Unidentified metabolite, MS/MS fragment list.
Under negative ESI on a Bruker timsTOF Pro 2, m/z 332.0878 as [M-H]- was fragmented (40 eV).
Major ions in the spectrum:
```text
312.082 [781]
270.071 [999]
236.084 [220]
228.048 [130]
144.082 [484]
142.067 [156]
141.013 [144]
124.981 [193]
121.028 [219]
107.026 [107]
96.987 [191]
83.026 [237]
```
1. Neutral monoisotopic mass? 333.0947
2. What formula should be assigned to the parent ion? C16H15FN3O2S-
3. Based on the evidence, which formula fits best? C16H16FN3O2S
4. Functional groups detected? amide; benzene ring; pyrrolidine; thiazole
5. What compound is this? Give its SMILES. n1c(C(=O)N2CCC(F)(c3ccccc3)C2)csc1NC(C)=O
6. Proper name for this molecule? N-[4-(3-fluoro-3-phenylpyrrolidine-1-carbonyl)-1,3-thiazol-2-yl]acetamide
